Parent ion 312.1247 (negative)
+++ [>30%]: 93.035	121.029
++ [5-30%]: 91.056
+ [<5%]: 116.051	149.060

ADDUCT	[M-H]-
NEUTRAL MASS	313.1314
CANDIDATE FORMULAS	C18H19NO4 (+1.8 ppm), C13H20ClN5O2 (+4.5 ppm), C10H24ClN5O2S (-6.2 ppm), C11H16FN7O3 (+6.7 ppm), C9H18F3N7S (+7.4 ppm); 37 CHNOPSFCl formulas within 10 ppm
FORMULA	C18H19NO4
PRECURSOR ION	C18H18NO4-
RDBE	10
SMILES	CN(Cc1ccc2c(c1)OCCO2)Cc1ccccc1C(=O)O
INSTRUMENT	Bruker timsTOF Pro 2
COLLISION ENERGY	60 eV
CCS	182.1
